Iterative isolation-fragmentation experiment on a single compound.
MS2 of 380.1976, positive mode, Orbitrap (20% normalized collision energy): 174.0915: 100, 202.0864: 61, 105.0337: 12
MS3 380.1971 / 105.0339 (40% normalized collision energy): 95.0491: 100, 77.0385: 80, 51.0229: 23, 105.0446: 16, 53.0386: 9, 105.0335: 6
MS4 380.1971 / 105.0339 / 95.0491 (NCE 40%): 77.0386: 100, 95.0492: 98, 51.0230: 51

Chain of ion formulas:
C22H26N3O3+, minus C15H21N3O2 gives C7H5O+
adduct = [M+H]+
formula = C22H25N3O3
smiles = c1cc(NC(=O)C2CCCN2C(=O)c2ccccc2)ccc1CC(=O)N(C)C
